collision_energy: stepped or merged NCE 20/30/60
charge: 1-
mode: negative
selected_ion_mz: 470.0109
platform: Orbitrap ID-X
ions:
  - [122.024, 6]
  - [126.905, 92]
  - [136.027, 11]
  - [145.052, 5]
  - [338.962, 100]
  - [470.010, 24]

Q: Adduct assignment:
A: [M]-
Q: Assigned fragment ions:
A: 145.052 C7H5N4-, 126.905 I-, 122.024 C6H4NO2-
Q: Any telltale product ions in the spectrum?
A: 126.905 = iodide
Q: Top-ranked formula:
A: C19H13IN5O2+
Q: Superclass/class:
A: Azoles / Tetrazoles
Q: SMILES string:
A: O=[N+]([O-])c1ccc(-[n+]2nc(-c3ccccc3)nn2-c2ccc(I)cc2)cc1
Q: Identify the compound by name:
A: Iodonitrotetrazolium
